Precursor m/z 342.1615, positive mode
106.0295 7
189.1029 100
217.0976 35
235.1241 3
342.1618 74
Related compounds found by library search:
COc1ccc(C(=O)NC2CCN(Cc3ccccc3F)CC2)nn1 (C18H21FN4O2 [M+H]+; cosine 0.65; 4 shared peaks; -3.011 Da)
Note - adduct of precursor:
[M+H]+
Candidate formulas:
C19H20FN3O2 (+0.8 ppm), C14H23F4N3S (-1.9 ppm), C19H23N3OS (-5.7 ppm); 43 CHNOPSFCl formulas within 10 ppm
What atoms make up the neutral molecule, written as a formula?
C19H20FN3O2
What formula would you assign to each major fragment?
217.0976 C12H13N2O2+
Identify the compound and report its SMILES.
CN(C(=O)C1CCCCN1C(=O)c1cccnc1)c1ccc(F)cc1
MS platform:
Bruker timsTOF Pro 2
CE:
20 eV
CCS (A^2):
186.3
